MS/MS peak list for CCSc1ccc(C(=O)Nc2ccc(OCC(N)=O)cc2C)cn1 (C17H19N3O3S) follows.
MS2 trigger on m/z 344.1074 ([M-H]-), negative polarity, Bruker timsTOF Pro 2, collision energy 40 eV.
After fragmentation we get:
- HIGH, over 30%: 257.039 [C13H9N2O2S-]
- MID, 5 to 30%: 148.040 [C8H6NO2-] 229.044 [C12H9N2OS-] 286.078 [C15H14N2O2S-]
- LOW, up to 5%: 120.045 [C7H6NO-] 135.002 [C6H3N2S-] 214.034 239.029 [C13H7N2OS-]
Collision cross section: 193.2
